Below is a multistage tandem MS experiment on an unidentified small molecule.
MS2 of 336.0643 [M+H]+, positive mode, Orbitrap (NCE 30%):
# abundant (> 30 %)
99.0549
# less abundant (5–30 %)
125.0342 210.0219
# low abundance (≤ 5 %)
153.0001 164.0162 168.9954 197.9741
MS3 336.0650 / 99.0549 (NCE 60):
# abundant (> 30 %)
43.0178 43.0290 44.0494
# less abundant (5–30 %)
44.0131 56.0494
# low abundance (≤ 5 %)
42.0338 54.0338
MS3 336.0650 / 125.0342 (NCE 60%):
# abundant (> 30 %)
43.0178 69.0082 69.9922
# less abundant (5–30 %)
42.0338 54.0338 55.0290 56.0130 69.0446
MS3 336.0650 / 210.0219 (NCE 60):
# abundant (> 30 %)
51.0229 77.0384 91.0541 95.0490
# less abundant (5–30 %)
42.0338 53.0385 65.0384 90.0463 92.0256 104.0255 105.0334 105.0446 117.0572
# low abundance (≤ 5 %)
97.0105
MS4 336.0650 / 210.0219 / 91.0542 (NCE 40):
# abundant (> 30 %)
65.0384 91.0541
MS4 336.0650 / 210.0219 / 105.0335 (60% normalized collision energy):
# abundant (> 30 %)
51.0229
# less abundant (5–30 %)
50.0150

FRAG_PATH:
C14H14N3O5S+, minus C10H7NO4S gives C4H7N2O+
C14H14N3O5S+, minus C9H9NO3S gives C5H5N2O2+
C14H14N3O5S+, minus C5H6N2O2 gives C9H8NO3S+, minus C2HNO3S gives C7H7+
- State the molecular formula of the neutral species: C14H13N3O5S
- Compound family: Benzothiazines
- SMILES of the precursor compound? Cc1cc(NC(=O)C2=C(O)c3ccccc3S(=O)(=O)N2C)no1
- Common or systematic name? isoxicam
